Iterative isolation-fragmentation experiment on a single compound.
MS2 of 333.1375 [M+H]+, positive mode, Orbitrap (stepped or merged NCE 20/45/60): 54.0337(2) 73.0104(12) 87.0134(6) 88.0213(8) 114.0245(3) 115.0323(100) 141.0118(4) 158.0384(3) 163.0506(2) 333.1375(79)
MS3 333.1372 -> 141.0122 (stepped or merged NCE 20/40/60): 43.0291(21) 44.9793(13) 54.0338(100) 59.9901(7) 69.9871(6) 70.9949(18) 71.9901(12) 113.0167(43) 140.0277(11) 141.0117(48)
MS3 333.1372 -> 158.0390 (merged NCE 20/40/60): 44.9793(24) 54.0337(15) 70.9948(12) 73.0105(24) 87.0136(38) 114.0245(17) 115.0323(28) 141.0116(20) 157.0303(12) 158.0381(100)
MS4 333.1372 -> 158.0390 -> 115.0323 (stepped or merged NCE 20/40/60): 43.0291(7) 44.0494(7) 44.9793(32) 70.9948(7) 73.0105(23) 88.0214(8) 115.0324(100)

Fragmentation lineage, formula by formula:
C16H21N4O2S+ -(C11H16N2O)-> C5H5N2OS+
C16H21N4O2S+ -(C11H13NO)-> C5H8N3OS+ -(CHNO)-> C4H7N2S+
Molecular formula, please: C16H20N4O2S. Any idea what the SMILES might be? CCCCOc1ccc(C=NNC(=O)c2sc(N)nc2C)cc1.
